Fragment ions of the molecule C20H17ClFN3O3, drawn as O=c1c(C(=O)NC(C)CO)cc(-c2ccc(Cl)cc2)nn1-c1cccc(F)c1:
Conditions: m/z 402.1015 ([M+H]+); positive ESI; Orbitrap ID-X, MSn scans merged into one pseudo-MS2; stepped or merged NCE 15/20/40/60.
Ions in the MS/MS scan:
{"peak_list": [[58.0649, 100, "C3H8N+"], [150.0350, 22], [166.0055, 8], [177.0216, 5, "C9H6ClN2+"], [271.0438, 10, "C15H9ClFN2+"], [326.0493, 49, "C17H10ClFN3O+"], [384.0913, 35, "C20H16ClFN3O2+"], [402.1026, 7, "C20H18ClFN3O3+"]]}
